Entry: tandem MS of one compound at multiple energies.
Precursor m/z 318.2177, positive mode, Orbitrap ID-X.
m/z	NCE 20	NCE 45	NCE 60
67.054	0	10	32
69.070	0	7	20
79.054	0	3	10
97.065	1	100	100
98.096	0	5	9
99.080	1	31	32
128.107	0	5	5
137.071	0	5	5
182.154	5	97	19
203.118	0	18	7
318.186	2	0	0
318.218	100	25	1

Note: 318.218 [C18H28N3O2+] is the top peak at low CE, replaced by 97.065 [C6H9O+] once the energy is high.
Fragmented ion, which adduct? [M+H]+. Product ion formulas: 203.118 C12H15N2O+; 182.154 C11H20NO+; 99.080 C6H11O+; 97.065 C6H9O+; 69.070 C5H9+; 67.054 C5H7+. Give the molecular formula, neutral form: C18H27N3O2. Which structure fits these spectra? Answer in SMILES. n1(C2CCN(CC3CCOCC3)CC2)nc(C2CC2)ccc1=O.
